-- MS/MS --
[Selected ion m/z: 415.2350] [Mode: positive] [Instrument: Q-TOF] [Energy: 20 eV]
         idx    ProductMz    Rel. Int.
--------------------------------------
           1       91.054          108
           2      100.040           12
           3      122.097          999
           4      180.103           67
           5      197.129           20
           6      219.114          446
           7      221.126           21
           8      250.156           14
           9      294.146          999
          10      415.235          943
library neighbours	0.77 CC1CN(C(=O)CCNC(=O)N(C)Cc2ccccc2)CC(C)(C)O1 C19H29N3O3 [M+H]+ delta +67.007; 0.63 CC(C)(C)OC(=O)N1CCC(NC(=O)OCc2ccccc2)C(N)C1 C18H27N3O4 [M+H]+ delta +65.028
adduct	[M+H]+
formula	C22H30N4O4
diagnostic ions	91.054 = benzyl/tropylium
smiles	CN(Cc1ccccc1)C(=O)NCCC(=O)NC1CCC(N2C(=O)CCC2=O)CC1
